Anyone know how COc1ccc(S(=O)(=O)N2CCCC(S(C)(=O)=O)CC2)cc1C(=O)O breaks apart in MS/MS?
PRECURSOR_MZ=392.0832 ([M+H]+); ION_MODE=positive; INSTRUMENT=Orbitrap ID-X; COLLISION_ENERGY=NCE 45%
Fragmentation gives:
{"x": [77.0385, 79.0541, 95.0491, 96.0807, 98.0963, 123.0440, 134.0363, 135.0441, 136.0154, 150.0311, 151.0390, 167.0341, 169.0497, 199.0060, 215.0012, 258.0432, 294.0804],
 "h": [2, 10, 11, 8, 4, 5, 5, 70, 2, 8, 100, 16, 6, 54, 54, 3, 5],
 "assignment": ["C6H5+", "C6H7+", "C6H7O+", "C6H10N+", "C6H12N+", "C7H7O2+", "C8H6O2+", "C8H7O2+", "C7H4O3+", "C8H6O3+", "C8H7O3+", "", "", "C8H7O4S+", "C8H7O5S+", "C10H12NO5S+", "C14H16NO4S+"]}
